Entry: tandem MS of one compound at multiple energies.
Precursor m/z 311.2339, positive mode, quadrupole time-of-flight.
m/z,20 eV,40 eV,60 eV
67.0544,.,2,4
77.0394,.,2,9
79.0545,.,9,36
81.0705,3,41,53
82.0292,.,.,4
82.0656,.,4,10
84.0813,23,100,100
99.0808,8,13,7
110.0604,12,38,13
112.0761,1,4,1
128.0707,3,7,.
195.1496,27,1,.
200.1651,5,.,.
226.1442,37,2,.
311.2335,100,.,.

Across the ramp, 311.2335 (C17H31N2O3+) is the base peak at the low end and 84.0813 (C5H10N+) at the high end.
Q: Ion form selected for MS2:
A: [M+H]+
Q: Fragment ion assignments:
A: 226.1442 C12H20NO3+; 195.1496 C11H19N2O+; 110.0604 C6H8NO+; 99.0808 C6H11O+; 84.0813 C5H10N+; 82.0656 C5H8N+; 81.0705 C6H9+; 79.0545 C6H7+
Q: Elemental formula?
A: C17H30N2O3
Q: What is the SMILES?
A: O=C(NCCC1CC1)N1CCC(OCC2CCCCO2)CC1
